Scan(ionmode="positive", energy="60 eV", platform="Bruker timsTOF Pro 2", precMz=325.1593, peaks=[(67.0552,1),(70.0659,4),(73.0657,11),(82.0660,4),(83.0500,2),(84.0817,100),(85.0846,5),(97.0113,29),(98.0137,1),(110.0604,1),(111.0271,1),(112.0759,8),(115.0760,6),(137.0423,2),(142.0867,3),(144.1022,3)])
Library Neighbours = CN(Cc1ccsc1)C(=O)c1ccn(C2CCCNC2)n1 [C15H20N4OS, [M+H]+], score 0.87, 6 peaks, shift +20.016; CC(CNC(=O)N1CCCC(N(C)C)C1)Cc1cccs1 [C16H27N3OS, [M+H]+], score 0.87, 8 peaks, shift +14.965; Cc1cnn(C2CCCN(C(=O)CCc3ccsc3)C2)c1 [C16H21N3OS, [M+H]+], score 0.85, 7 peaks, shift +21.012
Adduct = [M+H]+
Neutral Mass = 324.1508
Candidate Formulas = C14H21FN6S (-3.8 ppm), C16H24N2O3S (+3.9 ppm), C19H20F4 (+5.9 ppm); 39 CHNOPSFCl formulas within 10 ppm
Formula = C16H24N2O3S
Precursor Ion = C16H25N2O3S+
Fragments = 142.0867 C7H12NO2+; 115.0760 C6H11O2+; 112.0759 C6H10NO+; 97.0113 C5H5S+; 84.0817 C5H10N+; 82.0660 C5H8N+; 73.0657 C4H9O+; 70.0659 C4H8N+
Diagnostic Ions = 84.0817 = tetrahydropyridinium (piperidine type)
Smiles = COC(=O)C1CCCN(C(=O)NCC(C)Cc2cccs2)C1
